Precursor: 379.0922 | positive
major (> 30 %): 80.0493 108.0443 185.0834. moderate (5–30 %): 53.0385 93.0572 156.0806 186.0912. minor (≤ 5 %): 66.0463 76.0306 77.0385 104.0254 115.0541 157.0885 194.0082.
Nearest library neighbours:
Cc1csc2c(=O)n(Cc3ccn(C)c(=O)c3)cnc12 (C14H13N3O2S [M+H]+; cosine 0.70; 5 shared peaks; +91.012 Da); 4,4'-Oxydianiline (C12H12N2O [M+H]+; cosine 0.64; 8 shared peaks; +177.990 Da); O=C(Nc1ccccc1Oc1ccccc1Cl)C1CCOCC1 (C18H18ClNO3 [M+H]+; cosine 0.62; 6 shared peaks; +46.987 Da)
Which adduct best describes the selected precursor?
[M+H]+
What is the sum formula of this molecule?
C20H14N2O6
Write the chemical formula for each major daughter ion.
194.0082 C8H4NO5+; 186.0912 C12H12NO+; 185.0834 C12H11NO+; 156.0806 C11H10N+; 108.0443 C6H6NO+; 93.0572 C6H7N+; 80.0493 C5H6N+
Substructures:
carboxylic acid; amide; nitro; benzene ring
Top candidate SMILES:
O=C(Nc1ccc(Oc2ccccc2)cc1)c1cccc([N+](=O)[O-])c1C(=O)O
MS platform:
Orbitrap ID-X, MSn scans merged into one pseudo-MS2
Which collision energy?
stepped or merged NCE 15/20/40/60
